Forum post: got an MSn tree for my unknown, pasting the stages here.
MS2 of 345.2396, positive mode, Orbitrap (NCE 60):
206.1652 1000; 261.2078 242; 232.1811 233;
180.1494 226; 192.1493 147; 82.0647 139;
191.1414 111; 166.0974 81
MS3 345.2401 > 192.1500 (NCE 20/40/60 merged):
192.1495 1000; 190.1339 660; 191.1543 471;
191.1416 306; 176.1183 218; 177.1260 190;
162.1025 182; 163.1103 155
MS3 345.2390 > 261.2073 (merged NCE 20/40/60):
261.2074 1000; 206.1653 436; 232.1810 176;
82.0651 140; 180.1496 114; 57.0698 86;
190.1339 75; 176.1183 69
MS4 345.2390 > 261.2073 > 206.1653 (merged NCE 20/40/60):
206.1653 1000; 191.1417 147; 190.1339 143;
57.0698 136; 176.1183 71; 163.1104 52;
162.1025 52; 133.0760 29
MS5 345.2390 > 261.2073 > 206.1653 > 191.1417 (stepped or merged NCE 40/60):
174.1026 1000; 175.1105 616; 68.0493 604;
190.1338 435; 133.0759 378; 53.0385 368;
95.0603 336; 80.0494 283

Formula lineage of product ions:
C18H29N6O+ -(C7H11N3O)-> C11H18N3+
C18H29N6O+ -(C3H4N2O)-> C15H25N4+ -(C3H5N)-> C12H20N3+ -(CH3)-> C11H17N3+
adduct: [M+H]+
formula: C18H28N6O
smiles: CCc1cc(N2CCN(Cc3nnc(C)o3)CC2)nc(C(C)(C)C)n1
